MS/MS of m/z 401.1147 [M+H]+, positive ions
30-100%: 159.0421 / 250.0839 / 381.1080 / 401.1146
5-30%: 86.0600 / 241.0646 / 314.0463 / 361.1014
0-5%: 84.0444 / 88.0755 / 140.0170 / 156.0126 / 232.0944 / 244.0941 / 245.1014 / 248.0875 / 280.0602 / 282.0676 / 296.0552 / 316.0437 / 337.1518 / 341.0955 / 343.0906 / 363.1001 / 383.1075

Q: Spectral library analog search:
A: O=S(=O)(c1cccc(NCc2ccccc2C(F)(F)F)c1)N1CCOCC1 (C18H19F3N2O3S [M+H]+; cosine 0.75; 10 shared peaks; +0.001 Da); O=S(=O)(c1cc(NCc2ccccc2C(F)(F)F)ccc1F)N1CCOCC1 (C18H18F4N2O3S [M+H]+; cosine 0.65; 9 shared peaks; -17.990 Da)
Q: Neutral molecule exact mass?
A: 400.1068
Q: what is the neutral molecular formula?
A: C18H19F3N2O3S
Q: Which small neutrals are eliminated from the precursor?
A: FH (hydrogen fluoride) to 381.1080
Q: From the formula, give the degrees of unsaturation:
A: 9
Q: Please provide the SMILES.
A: O=S(=O)(c1cccc(NCc2ccc(C(F)(F)F)cc2)c1)N1CCOCC1
Q: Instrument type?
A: Bruker timsTOF Pro 2
Q: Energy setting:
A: 20 eV
Q: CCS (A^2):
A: 178.0
